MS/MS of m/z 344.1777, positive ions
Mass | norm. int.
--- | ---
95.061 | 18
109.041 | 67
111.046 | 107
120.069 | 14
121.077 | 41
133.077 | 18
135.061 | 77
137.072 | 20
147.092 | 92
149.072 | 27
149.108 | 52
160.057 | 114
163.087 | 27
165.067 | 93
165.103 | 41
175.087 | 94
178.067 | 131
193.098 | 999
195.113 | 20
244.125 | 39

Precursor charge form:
[M+H]+
Composition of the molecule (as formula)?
C19H22FN3O2
Interpreted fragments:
193.098 C10H13N2O2+; 178.067 C10H9FNO+; 165.103 C9H13N2O+; 165.067 C8H9N2O2+; 160.057 C10H7FN+; 135.061 C9H8F+; 121.077 C7H9N2+; 111.046 C6H7O2+
Inferred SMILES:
Cn1ccnc1C1OCCCC1C(=O)N1CCc2cc(F)ccc2C1
Instrument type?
Bruker timsTOF Pro 2
Energy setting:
40 eV
Collision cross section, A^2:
177.8
